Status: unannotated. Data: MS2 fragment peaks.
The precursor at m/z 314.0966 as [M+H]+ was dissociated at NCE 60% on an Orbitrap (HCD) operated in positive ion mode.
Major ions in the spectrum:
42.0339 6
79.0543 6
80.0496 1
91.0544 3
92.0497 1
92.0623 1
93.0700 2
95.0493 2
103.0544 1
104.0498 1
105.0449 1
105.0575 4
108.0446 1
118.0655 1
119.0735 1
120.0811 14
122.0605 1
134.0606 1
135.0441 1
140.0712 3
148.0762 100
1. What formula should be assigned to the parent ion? C16H16N3O2S+
2. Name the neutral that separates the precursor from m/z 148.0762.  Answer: C7H6N2OS
3. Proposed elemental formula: C16H15N3O2S
4. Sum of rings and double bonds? 11
5. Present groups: amide; aniline nitrogen; benzene ring; thiophene
6. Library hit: 4-(DIMETHYLAMINO)-N-[3-(THIOPHEN-2-YL)-1,2-OXAZOL-5-YL]BENZAMIDE
7. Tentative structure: c1(-c2cccs2)cc(NC(=O)c2ccc(N(C)C)cc2)on1
